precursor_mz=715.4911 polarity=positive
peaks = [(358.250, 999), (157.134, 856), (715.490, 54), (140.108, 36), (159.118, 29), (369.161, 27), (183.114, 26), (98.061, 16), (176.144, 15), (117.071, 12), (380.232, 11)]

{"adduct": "[2M+H]+", "neutral_mass": "357.2416", "formula": "C21H31N3O2", "smiles": "CCCN1CC(CNC(=O)NCC2CCc3ccccc3CC2)CC1=O", "instrument": "Bruker timsTOF Pro 2", "collision_energy": "stepped 20/40/60 eV", "ccs": "263.5"}
